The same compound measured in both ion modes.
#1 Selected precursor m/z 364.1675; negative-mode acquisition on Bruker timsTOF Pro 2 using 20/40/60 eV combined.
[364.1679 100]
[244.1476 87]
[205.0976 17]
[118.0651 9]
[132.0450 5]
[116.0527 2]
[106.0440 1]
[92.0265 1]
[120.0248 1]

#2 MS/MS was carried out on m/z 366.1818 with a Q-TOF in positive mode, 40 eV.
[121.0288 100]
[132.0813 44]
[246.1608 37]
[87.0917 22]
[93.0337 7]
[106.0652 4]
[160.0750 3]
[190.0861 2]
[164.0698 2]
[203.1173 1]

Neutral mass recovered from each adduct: 365.1748 from 364.1675 as [M-H]-, 365.1745 from 366.1818 as [M+H]+.
What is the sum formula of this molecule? C21H23N3O3
Label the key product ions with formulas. from the [M+H]+ precursor, 246.1608 C14H20N3O+, 132.0813 C9H10N+, 121.0288 C7H5O2+, 93.0337 C6H5O+, 87.0917 C4H11N2+
Can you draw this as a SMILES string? O=C1Nc2ccccc2CCC1N1CCN(C(=O)c2ccc(O)cc2)CC1
Identify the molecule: 3-[4-(4-hydroxybenzoyl)piperazin-1-yl]-2,3,4,5-tetrahydro-1H-1-benzazepin-2-one
